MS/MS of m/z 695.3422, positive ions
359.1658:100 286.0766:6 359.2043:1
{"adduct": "[2M+Na]+", "formula": "C17H22F2N4O", "fragments": "359.1658 C17H22F2N4NaO+, 286.0766 C13H11F2N3NaO+", "smiles": "c1ccccc1C(Cc1nccn1C(F)F)NC(=O)N(CC)CC", "instrument": "Bruker timsTOF Pro 2", "collision_energy": "40 eV", "ccs": "257.4"}
